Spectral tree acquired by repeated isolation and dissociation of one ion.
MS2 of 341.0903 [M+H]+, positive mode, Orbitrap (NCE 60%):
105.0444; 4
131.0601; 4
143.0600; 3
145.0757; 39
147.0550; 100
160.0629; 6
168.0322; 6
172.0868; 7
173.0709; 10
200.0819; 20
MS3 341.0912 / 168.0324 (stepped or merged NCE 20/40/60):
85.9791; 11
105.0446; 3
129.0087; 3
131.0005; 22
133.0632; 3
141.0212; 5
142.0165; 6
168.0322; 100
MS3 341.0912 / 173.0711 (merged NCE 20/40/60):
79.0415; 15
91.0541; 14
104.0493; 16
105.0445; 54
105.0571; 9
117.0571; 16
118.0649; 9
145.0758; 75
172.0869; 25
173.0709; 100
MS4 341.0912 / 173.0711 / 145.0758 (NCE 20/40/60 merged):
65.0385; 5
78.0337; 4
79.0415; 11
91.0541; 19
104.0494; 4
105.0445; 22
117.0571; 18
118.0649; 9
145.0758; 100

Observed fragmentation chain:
C16H14ClN6O+, minus C9H7N3O gives C7H7ClN3+
Composition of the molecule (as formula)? C16H13ClN6O
SMILES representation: O=c1ccc(-c2ccncc2)nn1C1CN(c2ncc(Cl)cn2)C1
